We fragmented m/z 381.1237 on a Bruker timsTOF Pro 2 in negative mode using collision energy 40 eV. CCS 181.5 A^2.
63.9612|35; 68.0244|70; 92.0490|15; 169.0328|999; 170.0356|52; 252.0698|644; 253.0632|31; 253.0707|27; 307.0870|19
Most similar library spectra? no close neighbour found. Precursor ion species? [M+HCOO]-. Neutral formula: C15H20N4O3S. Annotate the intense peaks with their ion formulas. 252.0698 C12H14NO3S-, 169.0328 C8H9O2S-, 68.0244 C2H2N3-. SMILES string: CCc1cccc(S(=O)(=O)N2CCC(O)(Cn3ccnn3)C2)c1.
